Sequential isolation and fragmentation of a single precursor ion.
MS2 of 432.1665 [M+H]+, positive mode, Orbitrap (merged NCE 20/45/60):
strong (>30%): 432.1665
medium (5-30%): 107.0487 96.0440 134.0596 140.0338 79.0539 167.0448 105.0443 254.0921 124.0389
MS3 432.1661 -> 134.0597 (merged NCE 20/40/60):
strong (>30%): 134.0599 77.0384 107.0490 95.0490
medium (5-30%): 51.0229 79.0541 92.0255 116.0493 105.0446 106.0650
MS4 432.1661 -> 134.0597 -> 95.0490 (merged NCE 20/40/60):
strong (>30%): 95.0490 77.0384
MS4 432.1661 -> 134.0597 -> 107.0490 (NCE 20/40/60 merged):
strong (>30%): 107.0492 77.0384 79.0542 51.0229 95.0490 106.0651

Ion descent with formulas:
C23H22N5O4+ -(C15H14N4O3)-> C8H8NO+ -(C2HN)-> C6H7O+
C23H22N5O4+ -(C15H14N4O3)-> C8H8NO+ -(CHN)-> C7H7O+
1. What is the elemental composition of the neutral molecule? C23H21N5O4
2. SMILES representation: COc1ccccc1C=NNC(=O)c1cccc(C(=O)NN=Cc2ccccc2OC)n1
